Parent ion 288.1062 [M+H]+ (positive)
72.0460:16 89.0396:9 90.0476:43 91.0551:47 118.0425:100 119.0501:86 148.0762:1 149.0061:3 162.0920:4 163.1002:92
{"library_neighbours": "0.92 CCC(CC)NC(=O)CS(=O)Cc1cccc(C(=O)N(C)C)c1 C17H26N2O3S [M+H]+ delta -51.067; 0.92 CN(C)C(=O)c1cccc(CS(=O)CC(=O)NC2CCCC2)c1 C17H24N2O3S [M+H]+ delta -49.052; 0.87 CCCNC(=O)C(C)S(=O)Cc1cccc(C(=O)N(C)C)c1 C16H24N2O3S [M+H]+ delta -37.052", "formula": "C16H17NO2S", "precursor_ion": "C16H18NO2S+", "smiles": "CN(C)C(=O)c1cccc(CSc2ccc(O)cc2)c1", "name": "3-{[(4-hydroxyphenyl)sulfanyl]methyl}-N,N-dimethylbenzamide", "instrument": "Bruker timsTOF Pro 2", "collision_energy": "40 eV", "ccs": "163.0"}
